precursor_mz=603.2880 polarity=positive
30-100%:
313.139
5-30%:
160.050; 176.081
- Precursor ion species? [2M+Na]+
- State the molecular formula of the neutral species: C13H18N6O2
- Assigned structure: Cc1noc(C2CCN(C(=O)Nc3cc(C)n(C)n3)C2)n1
- MS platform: Bruker timsTOF Pro 2
- Collision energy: 60 eV
- CCS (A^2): 248.0
